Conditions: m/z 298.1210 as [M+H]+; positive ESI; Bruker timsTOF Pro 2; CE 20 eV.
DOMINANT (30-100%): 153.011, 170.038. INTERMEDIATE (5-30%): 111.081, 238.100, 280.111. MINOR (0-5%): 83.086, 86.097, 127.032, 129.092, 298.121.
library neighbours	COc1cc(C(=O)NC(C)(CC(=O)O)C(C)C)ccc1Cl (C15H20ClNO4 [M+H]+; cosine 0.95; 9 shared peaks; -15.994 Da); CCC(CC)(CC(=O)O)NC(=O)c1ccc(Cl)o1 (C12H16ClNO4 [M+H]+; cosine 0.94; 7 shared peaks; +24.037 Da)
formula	C15H20ClNO3
fragments	280.111 C15H19ClNO2+; 238.100 C13H17ClNO+; 170.038 C8H9ClNO+; 153.011 C8H6ClO+; 111.081 C7H11O+
smiles	C(C(=O)O)C(C)(NC(=O)c1cccc(C)c1Cl)C(C)C
